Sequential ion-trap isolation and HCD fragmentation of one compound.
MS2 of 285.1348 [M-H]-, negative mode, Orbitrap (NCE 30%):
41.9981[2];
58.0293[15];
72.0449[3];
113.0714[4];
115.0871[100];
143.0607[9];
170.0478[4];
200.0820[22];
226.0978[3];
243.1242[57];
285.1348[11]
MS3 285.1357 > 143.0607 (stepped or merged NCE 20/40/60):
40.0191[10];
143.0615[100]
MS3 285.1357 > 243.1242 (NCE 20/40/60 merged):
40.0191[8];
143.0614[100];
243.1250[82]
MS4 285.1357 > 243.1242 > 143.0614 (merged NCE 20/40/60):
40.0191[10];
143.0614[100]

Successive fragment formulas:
C15H17N4O2- -(C6H10N2O2)-> C9H7N2-
C15H17N4O2- -(C2H2O)-> C13H15N4O- -(C4H8N2O)-> C9H7N2-
Formula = C15H18N4O2
Smiles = CC(=O)NCCN(C)C(=O)c1ccccc1-c1ncc[nH]1
